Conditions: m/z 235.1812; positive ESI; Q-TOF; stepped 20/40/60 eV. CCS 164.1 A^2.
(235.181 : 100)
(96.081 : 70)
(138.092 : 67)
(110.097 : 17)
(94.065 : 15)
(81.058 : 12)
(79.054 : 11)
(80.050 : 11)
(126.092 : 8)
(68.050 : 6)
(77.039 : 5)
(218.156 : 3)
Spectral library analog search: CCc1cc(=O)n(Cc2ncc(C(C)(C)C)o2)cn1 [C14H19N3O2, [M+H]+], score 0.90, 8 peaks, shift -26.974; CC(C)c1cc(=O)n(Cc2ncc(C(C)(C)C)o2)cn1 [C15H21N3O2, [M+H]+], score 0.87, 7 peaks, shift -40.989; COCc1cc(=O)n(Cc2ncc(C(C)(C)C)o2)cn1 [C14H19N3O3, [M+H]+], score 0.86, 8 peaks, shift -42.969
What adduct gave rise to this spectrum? [M+H-2H2O]+
Calc. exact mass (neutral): 270.1943
Neutral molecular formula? C14H26N2O3
Inferred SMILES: CCCN(CC(=O)O)C(=O)C(C)N1CCCCCC1
